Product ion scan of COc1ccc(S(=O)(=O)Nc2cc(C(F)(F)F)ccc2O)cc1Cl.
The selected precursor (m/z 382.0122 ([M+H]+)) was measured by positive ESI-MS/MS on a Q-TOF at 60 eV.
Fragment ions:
- 30-100%: 75.0229, 77.0386, 110.9997, 125.9870, 177.0402
- 5-30%: 78.0466, 79.0189, 107.0136, 113.0158, 141.0103
